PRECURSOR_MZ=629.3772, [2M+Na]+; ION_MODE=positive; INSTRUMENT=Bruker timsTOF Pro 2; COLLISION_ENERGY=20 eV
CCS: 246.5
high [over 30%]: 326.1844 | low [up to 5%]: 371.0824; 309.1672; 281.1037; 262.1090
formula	C17H25N3O2
fragments	326.1844 C17H25N3NaO2+
